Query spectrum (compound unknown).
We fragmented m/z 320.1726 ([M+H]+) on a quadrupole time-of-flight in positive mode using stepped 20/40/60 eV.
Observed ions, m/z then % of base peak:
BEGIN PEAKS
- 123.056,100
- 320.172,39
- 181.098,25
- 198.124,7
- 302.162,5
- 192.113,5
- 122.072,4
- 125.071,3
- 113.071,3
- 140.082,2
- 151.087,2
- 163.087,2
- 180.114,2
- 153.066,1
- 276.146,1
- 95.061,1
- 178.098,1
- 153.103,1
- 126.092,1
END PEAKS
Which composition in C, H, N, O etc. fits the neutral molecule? C15H21N5O3. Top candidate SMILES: CCn1cc(OC2COCC2NC(=O)c2n[nH]c(C)c2C)cn1.
